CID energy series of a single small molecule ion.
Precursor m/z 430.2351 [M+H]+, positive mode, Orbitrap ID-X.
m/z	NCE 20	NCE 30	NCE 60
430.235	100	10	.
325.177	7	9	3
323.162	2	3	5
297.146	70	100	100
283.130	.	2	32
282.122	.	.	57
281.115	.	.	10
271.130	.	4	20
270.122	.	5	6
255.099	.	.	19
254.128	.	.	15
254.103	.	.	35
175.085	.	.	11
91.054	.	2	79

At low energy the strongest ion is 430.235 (C24H28N7O+), but at high energy 297.146 (C15H17N6O+) outgrows it.
{"fragments": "297.146 C15H17N6O+; 283.130 C14H15N6O+; 282.122 C14H14N6O+; 281.115 C14H13N6O+; 271.130 C13H15N6O+; 255.099 C12H11N6O+; 254.103 C13H12N5O+; 175.085 C8H9N5+", "formula": "C24H27N7O", "smiles": "COc1ccc(Nc2nc(N3CCN(Cc4ccccc4)CC3)nc3c2cnn3C)cc1"}
